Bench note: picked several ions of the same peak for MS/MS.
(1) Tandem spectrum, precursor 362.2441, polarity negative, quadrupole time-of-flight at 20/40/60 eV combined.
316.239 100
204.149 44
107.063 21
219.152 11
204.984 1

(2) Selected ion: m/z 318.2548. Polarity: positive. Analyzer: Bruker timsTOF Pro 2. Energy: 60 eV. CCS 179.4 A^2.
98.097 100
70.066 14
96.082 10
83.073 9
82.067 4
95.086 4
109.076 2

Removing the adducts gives 317.2459 from 362.2441 as [M+HCOO]-, 317.2475 from 318.2548 as [M+H]+.
FORMULA	C19H31N3O
FRAGMENTS	from the [M+HCOO]- precursor, 316.239 C19H30N3O-, 219.152 C13H19N2O-, 107.063 C6H7N2-
SMILES	CC(CC(=O)Nc1ccccc1NC1CCN(C)CC1)C(C)C
NAME	3,4-dimethyl-N-{2-[(1-methylpiperidin-4-yl)amino]phenyl}pentanamide
